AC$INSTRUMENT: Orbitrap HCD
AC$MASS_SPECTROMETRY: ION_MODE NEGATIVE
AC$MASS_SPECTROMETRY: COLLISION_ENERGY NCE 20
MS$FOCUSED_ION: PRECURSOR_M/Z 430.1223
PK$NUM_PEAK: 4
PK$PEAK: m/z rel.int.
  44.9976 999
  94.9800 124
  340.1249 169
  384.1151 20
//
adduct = [M+HCOO]-
candidate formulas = C20H17F2N3O3 (+0.8 ppm), C15H21ClFN7S (-2.8 ppm), C17H24ClF4NS (-3.4 ppm), C12H21F6N3O2S (-4.6 ppm); 59 CHNOPSFCl formulas within 5 ppm
formula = C20H17F2N3O3
precursor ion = C21H18F2N3O5-
class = Organoheterocyclic compounds > Quinolines and derivatives > Phenylquinolines
groups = carboxylic acid; secondary amine; aniline nitrogen; benzene ring; pyridine; piperazine; aryl fluoride
smiles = O=C(O)c1cn(-c2ccc(F)cc2)c2cc(N3CCNCC3)c(F)cc2c1=O
name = Sarafloxacin
